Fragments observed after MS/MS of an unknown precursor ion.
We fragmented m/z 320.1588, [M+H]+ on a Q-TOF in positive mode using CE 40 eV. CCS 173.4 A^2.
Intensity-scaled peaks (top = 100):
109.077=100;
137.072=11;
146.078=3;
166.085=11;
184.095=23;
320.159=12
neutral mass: 319.1508
precursor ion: C14H21F3N3O2+
formula: C14H20F3N3O2
rdbe: 5
groups: amide; alcohol; pyrazole; trifluoromethyl
smiles: Cc1c(CC(=O)N2CCCC(O)(C(F)(F)F)CC2)cnn1C
